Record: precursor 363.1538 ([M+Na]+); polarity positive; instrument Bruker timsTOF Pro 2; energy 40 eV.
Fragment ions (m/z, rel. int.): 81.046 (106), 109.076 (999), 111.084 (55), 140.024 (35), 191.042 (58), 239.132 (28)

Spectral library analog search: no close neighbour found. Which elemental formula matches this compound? C17H20N6O2. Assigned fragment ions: 109.076 C6H9N2+; 81.046 C4H5N2+. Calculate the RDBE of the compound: 11. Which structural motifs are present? ester; pyrazole; pyrimidine. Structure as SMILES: Cc1cc(C)nc(-n2cc(C(=O)OCCCn3cccn3)c(C)n2)n1.
